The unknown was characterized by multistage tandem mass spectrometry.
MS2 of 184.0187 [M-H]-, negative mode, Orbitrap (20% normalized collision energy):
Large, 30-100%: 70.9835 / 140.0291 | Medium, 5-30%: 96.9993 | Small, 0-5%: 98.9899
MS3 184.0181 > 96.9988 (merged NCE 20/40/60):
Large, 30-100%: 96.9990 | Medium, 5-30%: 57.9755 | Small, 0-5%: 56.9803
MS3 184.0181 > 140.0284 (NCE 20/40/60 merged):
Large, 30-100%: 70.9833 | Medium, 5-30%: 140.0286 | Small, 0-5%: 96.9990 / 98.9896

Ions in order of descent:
C6H6N3O2S- -(CO2)-> C5H6N3S-
formula	C6H7N3O2S
smiles	O=C(O)C1CSc2cnnn2C1
